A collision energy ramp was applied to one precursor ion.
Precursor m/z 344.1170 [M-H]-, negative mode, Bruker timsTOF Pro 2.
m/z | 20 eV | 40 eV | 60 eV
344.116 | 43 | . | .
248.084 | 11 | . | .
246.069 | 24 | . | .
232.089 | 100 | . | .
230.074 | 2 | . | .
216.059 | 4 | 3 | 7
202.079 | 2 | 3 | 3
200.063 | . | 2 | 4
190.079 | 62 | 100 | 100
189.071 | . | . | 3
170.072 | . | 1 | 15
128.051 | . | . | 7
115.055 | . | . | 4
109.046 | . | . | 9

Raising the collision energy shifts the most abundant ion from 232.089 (C12H11FN3O-) to 190.079 (C10H9FN3-).
1. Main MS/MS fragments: 248.084 C12H11FN3O2-, 246.069 C12H9FN3O2-, 232.089 C12H11FN3O-, 190.079 C10H9FN3-, 170.072 C10H8N3-
2. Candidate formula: C16H16FN5O3
3. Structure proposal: c1c(-c2cc(C)ccc2F)n[nH]c1NC(=O)COCc1nc(C)no1
